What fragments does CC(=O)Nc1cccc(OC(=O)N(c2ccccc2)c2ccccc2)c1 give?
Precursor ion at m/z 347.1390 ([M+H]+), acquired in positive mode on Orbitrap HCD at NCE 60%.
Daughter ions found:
strong (>30%): 168.0806
medium (5-30%): 65.0383 111.0438 167.0728 196.0753
weak (<5%): 93.0332 95.0489
